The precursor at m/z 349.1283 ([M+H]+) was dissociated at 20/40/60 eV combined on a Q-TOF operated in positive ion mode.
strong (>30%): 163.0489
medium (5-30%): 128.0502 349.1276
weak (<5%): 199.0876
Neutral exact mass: 348.1198
What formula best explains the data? C17H15F3N4O
Precursor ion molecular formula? C17H16F3N4O+
Fragmentation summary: 163.0489 C6H6F3N2+
How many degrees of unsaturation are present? 11
Structure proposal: c1ccc2nc(C(=O)N(C)Cc3nccn3CC(F)(F)F)ccc2c1
